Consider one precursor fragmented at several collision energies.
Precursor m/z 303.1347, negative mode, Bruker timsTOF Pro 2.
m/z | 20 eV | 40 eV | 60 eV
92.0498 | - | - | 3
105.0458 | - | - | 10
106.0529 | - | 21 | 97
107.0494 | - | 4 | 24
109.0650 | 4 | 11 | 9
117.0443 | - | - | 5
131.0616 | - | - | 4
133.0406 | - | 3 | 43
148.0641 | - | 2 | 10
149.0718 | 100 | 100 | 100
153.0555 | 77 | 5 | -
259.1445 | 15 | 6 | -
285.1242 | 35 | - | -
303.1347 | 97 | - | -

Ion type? [M-H]-. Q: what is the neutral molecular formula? C16H20N2O4. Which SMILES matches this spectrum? CC(=O)Nc1ccc(NC(=O)CC2(C(=O)O)CCCC2)cc1.
